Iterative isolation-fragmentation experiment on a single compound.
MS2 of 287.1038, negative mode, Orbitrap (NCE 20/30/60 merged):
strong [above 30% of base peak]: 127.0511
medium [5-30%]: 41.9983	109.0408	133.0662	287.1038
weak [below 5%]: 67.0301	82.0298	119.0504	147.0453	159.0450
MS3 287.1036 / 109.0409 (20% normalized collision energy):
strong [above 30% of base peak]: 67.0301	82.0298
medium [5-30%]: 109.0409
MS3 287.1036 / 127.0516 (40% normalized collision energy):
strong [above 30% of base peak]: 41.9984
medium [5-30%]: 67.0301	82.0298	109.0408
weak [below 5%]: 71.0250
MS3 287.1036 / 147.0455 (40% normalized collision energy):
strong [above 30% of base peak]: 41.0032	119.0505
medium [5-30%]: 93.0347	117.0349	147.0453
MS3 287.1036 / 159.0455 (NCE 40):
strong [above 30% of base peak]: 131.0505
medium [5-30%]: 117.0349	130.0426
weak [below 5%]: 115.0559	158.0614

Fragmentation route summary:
C15H15N2O4-, minus C10H10O3 gives C5H5N2O-
C15H15N2O4-, minus C10H8O2 gives C5H7N2O2-
C15H15N2O4-, minus C6H8N2O2 gives C9H7O2-
C15H15N2O4-, minus C5H8N2O2 gives C10H7O2-
Adduct	[M-H]-
Formula	C15H16N2O4
Smiles	O=C1CCC(NC(=O)C2COc3ccccc3C2)C(=O)N1
